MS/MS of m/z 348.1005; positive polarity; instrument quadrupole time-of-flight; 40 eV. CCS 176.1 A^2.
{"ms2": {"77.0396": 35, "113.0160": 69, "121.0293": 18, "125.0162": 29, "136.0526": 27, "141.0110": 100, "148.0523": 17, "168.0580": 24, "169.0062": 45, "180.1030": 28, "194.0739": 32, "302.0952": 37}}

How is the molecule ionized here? [M+H]+. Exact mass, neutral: 347.0924. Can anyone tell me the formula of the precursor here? C18H19ClNO4+. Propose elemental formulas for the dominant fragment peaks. 302.0952 C17H17ClNO2+; 194.0739 C11H13ClN+; 180.1030 C10H14NO2+; 169.0062 C8H6ClO2+; 141.0110 C7H6ClO+; 125.0162 C7H6Cl+; 113.0160 C6H6Cl+; 77.0396 C6H5+. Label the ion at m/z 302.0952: C17H17ClNO2+. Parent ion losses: CH2O2 (formic acid (or H2O + CO)) to 302.0952. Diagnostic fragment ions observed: 125.0162 = chlorobenzyl, 77.0396 = phenyl. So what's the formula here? C18H18ClNO4. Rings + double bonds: 10. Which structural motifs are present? carboxylic acid, tertiary amine, benzene ring, aryl chloride. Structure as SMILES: c1ccc(Cl)cc1C(C(=O)O)N(C)CC1COc2ccccc2O1. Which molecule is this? 2-(3-chlorophenyl)-2-{[(2,3-dihydro-1,4-benzodioxin-2-yl)methyl](methyl)amino}acetic acid.
